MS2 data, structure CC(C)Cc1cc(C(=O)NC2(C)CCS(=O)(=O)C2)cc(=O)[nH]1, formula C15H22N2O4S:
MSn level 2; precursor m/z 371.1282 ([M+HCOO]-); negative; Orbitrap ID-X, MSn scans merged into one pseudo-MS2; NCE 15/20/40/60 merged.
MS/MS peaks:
strong (>30%): 325.1224 [C15H21N2O4S-] 63.9622 [O2S-] 78.9857 [CH3O2S-]
medium (5-30%): 193.0980 [C10H13N2O2-] 150.0922 [C9H12NO-] 41.9983 [CNO-]
weak (<5%): 122.0975 [C8H12N-] 249.1243 108.0454 [C6H6NO-] 233.1293 [C13H17N2O2-] 245.1294 [C14H17N2O2-]
